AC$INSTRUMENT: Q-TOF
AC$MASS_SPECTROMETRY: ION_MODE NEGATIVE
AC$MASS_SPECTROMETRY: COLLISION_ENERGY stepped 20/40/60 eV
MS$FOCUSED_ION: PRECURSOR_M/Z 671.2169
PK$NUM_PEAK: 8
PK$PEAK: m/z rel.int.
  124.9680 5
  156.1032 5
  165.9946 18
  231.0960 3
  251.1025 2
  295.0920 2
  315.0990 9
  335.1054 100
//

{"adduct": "[2M-H]-", "neutral_mass": "336.1119", "formula": "C14H19F3N2O2S", "rdbe": "5", "smiles": "C1CC(C)N(Cc2sc(C)nc2C(F)(F)F)C(C)C1C(=O)O"}
